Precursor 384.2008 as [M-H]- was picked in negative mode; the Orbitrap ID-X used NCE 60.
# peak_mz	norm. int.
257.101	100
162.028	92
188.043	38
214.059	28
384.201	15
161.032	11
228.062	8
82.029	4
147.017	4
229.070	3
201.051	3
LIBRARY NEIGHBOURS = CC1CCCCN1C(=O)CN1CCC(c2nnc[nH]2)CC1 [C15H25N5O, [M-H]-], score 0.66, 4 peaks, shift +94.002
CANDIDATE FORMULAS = C14H33FN5O2PS (+1.1 ppm), C17H37Cl2N3S (-1.2 ppm), C20H32FNO3S (-1.6 ppm), C18H26F3N5O (-2.3 ppm); 23 CHNOPSFCl formulas within 5 ppm
FORMULA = C18H26F3N5O
GROUPS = amide, tertiary amine, piperidine, pyrimidine, trifluoromethyl
SMILES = O=C(CN1CCC(Nc2cc(C(F)(F)F)ncn2)CC1)N1CCCCCC1
